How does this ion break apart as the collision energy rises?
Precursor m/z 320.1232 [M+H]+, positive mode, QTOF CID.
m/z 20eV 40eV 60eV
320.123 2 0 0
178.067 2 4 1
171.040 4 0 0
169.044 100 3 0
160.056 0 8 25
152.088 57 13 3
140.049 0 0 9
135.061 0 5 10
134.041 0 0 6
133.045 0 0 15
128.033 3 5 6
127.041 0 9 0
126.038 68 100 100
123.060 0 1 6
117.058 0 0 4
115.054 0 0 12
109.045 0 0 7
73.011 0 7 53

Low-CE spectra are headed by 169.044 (C7H9N2OS+); high-CE spectra are headed by 126.038 (C6H8NS+).
{"fragments": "169.044 C7H9N2OS+; 160.056 C10H7FN+; 152.088 C9H11FN+; 135.061 C9H8F+; 133.045 C9H6F+; 126.038 C6H8NS+; 115.054 C9H7+", "formula": "C16H18FN3OS", "smiles": "c12ccc(F)cc1CCN(C(=O)NC(C)c1ncc(C)s1)C2"}
